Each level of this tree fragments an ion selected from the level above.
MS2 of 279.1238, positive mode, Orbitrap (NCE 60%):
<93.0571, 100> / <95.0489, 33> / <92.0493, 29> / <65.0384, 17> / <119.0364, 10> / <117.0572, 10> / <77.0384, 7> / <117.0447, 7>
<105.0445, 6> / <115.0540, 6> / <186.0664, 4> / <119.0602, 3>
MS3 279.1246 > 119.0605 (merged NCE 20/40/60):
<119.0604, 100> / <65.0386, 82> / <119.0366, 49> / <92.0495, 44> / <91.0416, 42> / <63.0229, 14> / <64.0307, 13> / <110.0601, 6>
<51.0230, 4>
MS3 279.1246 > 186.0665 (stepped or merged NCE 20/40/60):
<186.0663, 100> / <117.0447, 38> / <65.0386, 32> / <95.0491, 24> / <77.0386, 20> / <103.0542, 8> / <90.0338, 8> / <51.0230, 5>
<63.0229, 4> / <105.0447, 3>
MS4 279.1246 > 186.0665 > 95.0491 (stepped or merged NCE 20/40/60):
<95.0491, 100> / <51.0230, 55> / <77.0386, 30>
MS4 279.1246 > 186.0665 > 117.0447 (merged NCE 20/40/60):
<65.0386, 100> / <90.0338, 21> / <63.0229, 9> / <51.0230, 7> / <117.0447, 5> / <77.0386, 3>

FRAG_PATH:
C16H15N4O+ -(C9H8N2O)-> C7H7N2+
C16H15N4O+ -(C6H7N)-> C10H8N3O+ -(C3H3NO)-> C7H5N2+
1. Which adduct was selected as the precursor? [M+H]+
2. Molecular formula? C16H14N4O
3. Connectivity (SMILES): CC1=NN(c2ccccc2)C(=O)C1N=Nc1ccccc1
